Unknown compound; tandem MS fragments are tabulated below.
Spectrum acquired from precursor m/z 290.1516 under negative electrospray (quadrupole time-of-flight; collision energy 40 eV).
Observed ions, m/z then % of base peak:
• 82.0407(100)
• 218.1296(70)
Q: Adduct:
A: [M-H]-
Q: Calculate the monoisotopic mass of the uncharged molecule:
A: 291.1583
Q: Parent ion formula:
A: C15H20N3O3-
Q: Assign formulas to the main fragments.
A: 218.1296 C12H16N3O-; 82.0407 C3H4N3-
Q: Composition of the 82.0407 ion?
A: C3H4N3-
Q: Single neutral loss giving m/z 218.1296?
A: C3H4O2
Q: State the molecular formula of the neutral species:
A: C15H21N3O3
Q: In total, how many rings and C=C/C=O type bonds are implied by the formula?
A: 7
Q: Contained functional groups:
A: carboxylic acid; amide; pyrazole
Q: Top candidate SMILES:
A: CC1CC2CC2CC1C(=O)Nc1ccn(CCC(=O)O)n1
